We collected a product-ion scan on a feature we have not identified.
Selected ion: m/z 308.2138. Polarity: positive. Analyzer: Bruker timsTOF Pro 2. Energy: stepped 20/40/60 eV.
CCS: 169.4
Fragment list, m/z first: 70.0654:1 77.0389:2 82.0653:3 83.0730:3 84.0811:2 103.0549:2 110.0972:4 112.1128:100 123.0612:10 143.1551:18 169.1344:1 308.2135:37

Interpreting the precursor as [M+H]+ gives M = 308.2138 - 1.0073, i.e. 307.2065 Da.
Within 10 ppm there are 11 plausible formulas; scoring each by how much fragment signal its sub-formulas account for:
C17H26FN3O +1.7 ppm, 100%
C20H25N3 +5.5 ppm, 92%
C17H29N3S -5.5 ppm, 92%
Evidence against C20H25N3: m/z 123.0612 is matched only by C8H8F+ from C17H26FN3O.
Preferred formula C17H26FN3O -- +1.7 ppm, RDBE 6, strongest fragment support.
With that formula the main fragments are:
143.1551 C8H19N2+, loss of C9H8FNO
123.0612 C8H8F+, loss of C9H19N3O
112.1128 C7H14N+, loss of C10H13FN2O
110.0972 C7H12N+, loss of C10H15FN2O
Q: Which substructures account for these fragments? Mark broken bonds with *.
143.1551 *N(C)CC1CCN(C)CC1
123.0612 *Cc1ccc(C)c(F)c1
112.1128 *CC1CCN(C)CC1
110.0972 *CC1CCN(C)CC1
Output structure Cc1ccc(CNC(=O)N(C)CC2CCN(C)CC2)cc1F, formula C17H26FN3O.
